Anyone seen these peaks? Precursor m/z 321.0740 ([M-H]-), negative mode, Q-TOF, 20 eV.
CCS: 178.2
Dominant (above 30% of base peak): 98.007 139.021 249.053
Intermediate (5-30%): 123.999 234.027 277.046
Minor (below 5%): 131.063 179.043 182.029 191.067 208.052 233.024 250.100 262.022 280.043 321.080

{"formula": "C15H18N2O2S2", "fragments": "277.046 C13H13N2OS2-; 249.053 C12H13N2S2-; 139.021 C7H7OS-; 123.999 C6H4OS-; 98.007 C4H4NS-", "groups": "amide, thioether, benzene ring, thiazole", "smiles": "CSc1ccc(OC(C)C(=O)NCc2cnc(C)s2)cc1"}
